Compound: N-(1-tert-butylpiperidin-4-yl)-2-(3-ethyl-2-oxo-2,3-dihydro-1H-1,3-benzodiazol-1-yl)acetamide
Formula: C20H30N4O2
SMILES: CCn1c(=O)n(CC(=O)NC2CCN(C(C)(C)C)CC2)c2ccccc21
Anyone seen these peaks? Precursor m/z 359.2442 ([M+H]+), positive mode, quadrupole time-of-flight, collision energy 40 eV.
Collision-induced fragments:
84.081   205, 175.087   999, 203.082   159, 220.108   21, 303.181   67
CCS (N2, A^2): 189.8
